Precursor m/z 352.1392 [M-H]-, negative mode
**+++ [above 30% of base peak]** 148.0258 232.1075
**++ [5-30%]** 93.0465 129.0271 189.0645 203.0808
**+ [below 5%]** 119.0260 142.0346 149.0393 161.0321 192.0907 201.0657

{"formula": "C16H18F3N5O", "smiles": "C1CC(CN(C)C(=O)Nc2cccnc2)Cn2cc(C(F)(F)F)nc21", "instrument": "Bruker timsTOF Pro 2", "collision_energy": "40 eV", "ccs": "184.9"}
